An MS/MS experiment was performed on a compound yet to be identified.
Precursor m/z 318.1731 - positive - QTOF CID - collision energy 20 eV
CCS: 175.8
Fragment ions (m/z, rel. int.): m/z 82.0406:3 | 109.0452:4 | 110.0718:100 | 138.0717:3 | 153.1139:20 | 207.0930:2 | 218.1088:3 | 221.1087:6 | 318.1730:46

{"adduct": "[M+H]+", "formula": "C16H20FN5O", "smiles": "CCn1ncc(CNC2CCN(Cc3ccc(F)cc3)C2=O)n1", "name": "3-{[(2-ethyl-2H-1,2,3-triazol-4-yl)methyl]amino}-1-[(4-fluorophenyl)methyl]pyrrolidin-2-one"}
